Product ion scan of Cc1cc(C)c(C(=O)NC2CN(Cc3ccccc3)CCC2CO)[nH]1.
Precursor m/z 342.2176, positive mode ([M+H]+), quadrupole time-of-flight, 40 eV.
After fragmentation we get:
BIG PEAKS: 91.055 [C7H7+]; 122.061 [C7H8NO+]; 204.139 [C13H18NO+]
MID-SIZE PEAKS: 94.066 [C6H8N+]
SMALL PEAKS: 96.082 [C6H10N+]; 134.097 [C9H12N+]; 186.128 [C13H16N+]; 221.166 [C13H21N2O+]
